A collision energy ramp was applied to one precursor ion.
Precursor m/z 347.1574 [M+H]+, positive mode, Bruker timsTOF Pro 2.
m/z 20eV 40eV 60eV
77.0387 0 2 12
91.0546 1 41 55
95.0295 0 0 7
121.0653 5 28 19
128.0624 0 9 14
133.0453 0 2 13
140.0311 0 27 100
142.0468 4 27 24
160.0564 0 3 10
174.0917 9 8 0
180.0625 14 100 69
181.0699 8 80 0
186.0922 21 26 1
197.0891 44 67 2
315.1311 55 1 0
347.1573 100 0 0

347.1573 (C19H21F2N2O2+) is most intense at low collision energy but is overtaken by 140.0311 (C7H4F2N+) at high collision energy.
formula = C19H20F2N2O2
smiles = COC(C(=O)NC1CCN(c2ccc(F)cc2F)C1)c1ccccc1
